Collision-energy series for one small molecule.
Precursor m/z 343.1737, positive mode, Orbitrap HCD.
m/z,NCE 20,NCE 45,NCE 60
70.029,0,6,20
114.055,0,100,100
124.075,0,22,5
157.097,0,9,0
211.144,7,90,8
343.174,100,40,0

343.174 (C16H24N4NaO3+) rules the low-energy spectrum, and 114.055 (C5H8NO2+) rules the high-energy one.
- which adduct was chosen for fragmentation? [M+Na]+
- Major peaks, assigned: 211.144 C11H19N2O2+; 124.075 C7H10NO+; 114.055 C5H8NO2+; 70.029 C3H4NO+
- Which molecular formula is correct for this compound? C16H24N4O3
- Top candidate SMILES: Cc1cnc(OCC2CCCN(C(=O)N3CCOCC3)C2)nc1
